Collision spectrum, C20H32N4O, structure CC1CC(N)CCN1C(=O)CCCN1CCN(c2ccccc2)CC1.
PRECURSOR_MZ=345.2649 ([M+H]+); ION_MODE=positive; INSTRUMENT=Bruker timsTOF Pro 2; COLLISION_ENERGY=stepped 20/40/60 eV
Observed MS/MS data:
84.0814:6 86.0606:4 98.0605:43 112.0762:7 128.1074:6 141.1028:9 160.1000:4 183.1497:100 231.1497:8 345.2655:89
